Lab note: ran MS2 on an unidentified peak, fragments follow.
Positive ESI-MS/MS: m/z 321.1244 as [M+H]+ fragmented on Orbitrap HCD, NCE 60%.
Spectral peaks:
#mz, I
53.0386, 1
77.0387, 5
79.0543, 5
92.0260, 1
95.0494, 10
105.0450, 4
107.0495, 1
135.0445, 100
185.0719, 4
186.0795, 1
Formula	C19H16N2O3
Smiles	COc1ccccc1C(=O)N1CCn2c1cc1ccccc1c2=O
